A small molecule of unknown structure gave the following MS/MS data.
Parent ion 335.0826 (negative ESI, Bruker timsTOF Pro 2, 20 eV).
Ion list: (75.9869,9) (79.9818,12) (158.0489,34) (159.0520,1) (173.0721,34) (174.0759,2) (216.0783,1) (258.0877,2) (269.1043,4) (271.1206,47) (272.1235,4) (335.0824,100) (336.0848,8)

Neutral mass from [M-H]-: 335.0826 + 1.0073 = 336.0899 Da.
My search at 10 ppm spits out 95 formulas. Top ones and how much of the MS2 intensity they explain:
C9H19F3N4O2S2 -0.8 ppm, 92%
C11H17FN4O5S -1.5 ppm, 91%
C14H16N4O4S +1.9 ppm, 92%
C12H24ClF2O2PS +2.2 ppm, 83%
C12H21N2O5PS -3.0 ppm, 95%
Coverage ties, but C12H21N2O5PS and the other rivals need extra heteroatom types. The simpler C14H16N4O4S is right (+1.9 ppm; RDBE 9).
Going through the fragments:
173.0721 C10H9N2O-, loss of C4H6N2O3S
79.9818 H2NO2S-, loss of C14H13N3O2
75.9869 CH2NOS-, loss of C13H13N3O3
Fragment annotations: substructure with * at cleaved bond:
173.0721 *c1ccn(-c2ccc(OC)cc2)n1
79.9818 *S(N)(=O)=O
Answer: C14H16N4O4S, COc1ccc(-n2ccc(C(=O)N3CC(S(N)(=O)=O)C3)n2)cc1
